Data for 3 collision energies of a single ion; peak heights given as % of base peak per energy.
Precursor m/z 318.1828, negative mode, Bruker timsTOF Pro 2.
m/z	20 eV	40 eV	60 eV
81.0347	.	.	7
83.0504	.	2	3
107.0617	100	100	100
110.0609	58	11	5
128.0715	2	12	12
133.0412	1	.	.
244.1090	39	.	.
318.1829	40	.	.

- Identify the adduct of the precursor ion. [M-H]-
- Note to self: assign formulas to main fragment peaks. 244.1090 C13H14N3O2-, 128.0715 C6H10NO2-, 110.0609 C6H8NO-, 107.0617 C6H7N2-
- What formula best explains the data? C17H25N3O3
- Deduced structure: Cc1cnccc1NC(=O)N1CCCC(C(=O)OC(C)(C)C)C1
